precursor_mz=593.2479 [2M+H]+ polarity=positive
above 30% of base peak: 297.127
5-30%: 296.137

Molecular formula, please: C14H20N2O3S. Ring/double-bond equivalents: 6. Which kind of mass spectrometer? Bruker timsTOF Pro 2. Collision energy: 20 eV. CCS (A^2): 229.8.
